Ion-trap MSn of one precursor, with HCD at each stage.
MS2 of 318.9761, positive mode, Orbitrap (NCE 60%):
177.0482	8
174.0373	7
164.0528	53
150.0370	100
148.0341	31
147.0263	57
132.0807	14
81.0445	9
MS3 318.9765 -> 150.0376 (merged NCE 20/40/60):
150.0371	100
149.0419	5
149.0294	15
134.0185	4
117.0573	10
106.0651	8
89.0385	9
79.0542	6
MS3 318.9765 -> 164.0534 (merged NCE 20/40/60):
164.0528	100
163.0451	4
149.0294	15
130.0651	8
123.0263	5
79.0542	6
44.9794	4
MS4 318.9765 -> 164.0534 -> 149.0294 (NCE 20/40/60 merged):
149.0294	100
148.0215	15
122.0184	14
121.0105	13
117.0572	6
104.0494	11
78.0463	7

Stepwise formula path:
C10H12IN2S+ -(C2H4IN)-> C8H8NS+
C10H12IN2S+ -(CH2IN)-> C9H10NS+ -(CH3)-> C8H7NS+
{"adduct": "[M+H]+", "formula": "C10H11IN2S", "smiles": "Cc1sc(C)c(C2C=CNC=N2)c1I"}
